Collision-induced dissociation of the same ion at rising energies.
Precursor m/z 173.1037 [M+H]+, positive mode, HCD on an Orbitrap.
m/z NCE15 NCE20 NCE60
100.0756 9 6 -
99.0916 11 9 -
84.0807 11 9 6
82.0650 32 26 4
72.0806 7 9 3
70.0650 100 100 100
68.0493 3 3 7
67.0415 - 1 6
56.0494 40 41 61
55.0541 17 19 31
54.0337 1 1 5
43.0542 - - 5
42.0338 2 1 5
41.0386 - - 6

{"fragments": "84.0807 C5H10N+, 82.0650 C5H8N+, 70.0650 C4H8N+, 56.0494 C3H6N+, 55.0541 C4H7+", "formula": "C6H12N4O2", "smiles": "[N-]=[N+]=NCCCCC(N)C(=O)O", "name": "azidonorleucine"}
